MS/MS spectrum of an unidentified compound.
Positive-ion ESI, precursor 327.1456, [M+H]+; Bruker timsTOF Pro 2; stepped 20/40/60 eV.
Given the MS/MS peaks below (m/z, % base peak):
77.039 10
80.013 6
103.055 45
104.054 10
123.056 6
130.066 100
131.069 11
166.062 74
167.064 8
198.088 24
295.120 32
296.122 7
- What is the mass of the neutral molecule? 326.1379
- What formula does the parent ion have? C17H19N4O3+
- For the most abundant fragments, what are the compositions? 295.120 C16H15N4O2+; 198.088 C8H12N3O3+; 166.062 C7H8N3O2+; 130.066 C9H8N+; 123.056 C6H7N2O+; 103.055 C8H7+; 80.013 C4H2NO+; 77.039 C6H5+
- What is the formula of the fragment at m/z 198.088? C8H12N3O3+
- What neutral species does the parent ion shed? CH4O (methanol) to 295.120
- Key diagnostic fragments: 77.039 = phenyl
- Which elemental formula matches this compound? C17H18N4O3
- Rings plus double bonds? 11
- Which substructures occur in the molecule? amide, methoxy, nitrile, benzene ring
- Enter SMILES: COCCn1nc(C(=O)NC(C)c2ccc(C#N)cc2)ccc1=O
